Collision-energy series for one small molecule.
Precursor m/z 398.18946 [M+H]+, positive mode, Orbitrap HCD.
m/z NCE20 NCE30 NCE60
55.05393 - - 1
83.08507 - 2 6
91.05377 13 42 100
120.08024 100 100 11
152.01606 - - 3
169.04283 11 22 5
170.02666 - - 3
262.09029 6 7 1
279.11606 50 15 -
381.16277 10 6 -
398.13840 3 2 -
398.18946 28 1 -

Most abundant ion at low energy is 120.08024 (C8H10N+); at high energy it is 91.05377 (C7H7+).
Formula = C22H27N3O2S
Smiles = NC(=O)c1c(NC(=O)C2CCCCC2)sc2c1CCN(Cc1ccccc1)C2
